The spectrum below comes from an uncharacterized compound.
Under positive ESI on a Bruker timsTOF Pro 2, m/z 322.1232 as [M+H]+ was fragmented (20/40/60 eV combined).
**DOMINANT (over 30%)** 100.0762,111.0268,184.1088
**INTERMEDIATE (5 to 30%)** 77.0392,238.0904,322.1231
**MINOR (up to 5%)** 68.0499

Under [M+H]+, neutral M equals 322.1232 - 1.0073 = 321.1159 Da.
Taking C15H19N3O3S from the 53 candidates at 10 ppm (+3.8 ppm error, RDBE 8).
Main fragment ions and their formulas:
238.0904 C12H16NO2S+, loss of C3H4N2O
184.1088 C8H14N3O2+, loss of C7H6OS
111.0268 C6H7S+, loss of C9H13N3O3
100.0762 C5H10NO+, loss of C10H10N2O2S
68.0499 C4H6N+, loss of C11H14N2O3S
Which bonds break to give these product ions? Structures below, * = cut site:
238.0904 *C1CC(OC)CN1C(=O)C(C)c1ccsc1
184.1088 *N1CC(OC)CC1c1nc(C)no1
111.0268 *C(C)c1ccsc1
100.0762 *C1CC(OC)CN1*
Correct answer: COC1CC(c2nc(C)no2)N(C(=O)C(C)c2ccsc2)C1 with formula C15H19N3O3S
